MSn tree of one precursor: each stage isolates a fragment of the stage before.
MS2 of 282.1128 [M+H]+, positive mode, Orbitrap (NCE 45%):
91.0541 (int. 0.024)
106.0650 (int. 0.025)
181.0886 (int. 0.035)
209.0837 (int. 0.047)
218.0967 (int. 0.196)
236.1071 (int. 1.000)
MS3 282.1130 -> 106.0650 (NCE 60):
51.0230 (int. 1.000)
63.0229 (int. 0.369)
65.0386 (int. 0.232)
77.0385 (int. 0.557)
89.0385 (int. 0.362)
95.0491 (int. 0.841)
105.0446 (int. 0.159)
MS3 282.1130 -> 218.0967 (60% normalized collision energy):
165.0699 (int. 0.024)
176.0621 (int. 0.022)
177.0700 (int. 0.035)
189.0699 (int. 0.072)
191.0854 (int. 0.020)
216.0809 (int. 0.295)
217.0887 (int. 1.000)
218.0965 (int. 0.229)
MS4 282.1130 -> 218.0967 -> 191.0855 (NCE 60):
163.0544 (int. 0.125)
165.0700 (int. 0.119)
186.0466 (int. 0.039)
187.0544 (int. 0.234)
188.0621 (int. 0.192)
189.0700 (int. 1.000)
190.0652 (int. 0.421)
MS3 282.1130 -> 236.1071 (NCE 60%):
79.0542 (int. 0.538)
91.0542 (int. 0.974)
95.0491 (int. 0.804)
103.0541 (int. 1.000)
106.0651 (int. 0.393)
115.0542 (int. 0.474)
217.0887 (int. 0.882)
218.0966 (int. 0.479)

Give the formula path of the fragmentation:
C17H16NO3+ -(C10H8O3)-> C7H8N+
C17H16NO3+ -(CH4O3)-> C16H12N+ -(CHN)-> C15H11+
C17H16NO3+ -(CH2O2)-> C16H14NO+
formula: C17H15NO3
class: Phenylpropanoic acids
smiles: CC(C(=O)O)c1ccc(N2Cc3ccccc3C2=O)cc1
name: indoprofen
